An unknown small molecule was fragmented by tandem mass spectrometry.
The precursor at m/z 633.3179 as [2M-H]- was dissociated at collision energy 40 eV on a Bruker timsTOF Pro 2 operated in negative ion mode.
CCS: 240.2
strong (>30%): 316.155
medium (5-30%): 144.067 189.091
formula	C18H23NO4
smiles	O=C(O)CC1CN(C(=O)CC2CCCc3ccccc32)CCO1
